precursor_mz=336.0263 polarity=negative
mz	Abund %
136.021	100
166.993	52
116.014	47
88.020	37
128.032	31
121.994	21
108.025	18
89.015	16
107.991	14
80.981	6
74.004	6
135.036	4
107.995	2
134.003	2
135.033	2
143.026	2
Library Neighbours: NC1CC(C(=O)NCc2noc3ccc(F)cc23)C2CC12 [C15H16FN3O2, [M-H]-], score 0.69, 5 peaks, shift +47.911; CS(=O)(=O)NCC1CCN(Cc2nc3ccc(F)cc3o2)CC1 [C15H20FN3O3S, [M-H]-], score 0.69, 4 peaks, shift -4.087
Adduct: [M-H]-
Candidate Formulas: C14H9F2N3O3S (+0.9 ppm), C18H12NO2PS (+2.8 ppm), C13H14ClF2NO3S (-4.5 ppm), C9H15F3NO5PS (-7.4 ppm), C11H13F2N3O3S2 (-9.1 ppm); 105 CHNOPSFCl formulas within 10 ppm
Formula: C14H9F2N3O3S
Smiles: O=C(Cn1c(-c2cccs2)noc1=O)Nc1ccc(F)cc1F
Name: N-(2,4-difluorophenyl)-2-[5-oxo-3-(thiophen-2-yl)-4,5-dihydro-1,2,4-oxadiazol-4-yl]acetamide
Instrument: Bruker timsTOF Pro 2
Collision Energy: 60 eV
Ccs: 168.4
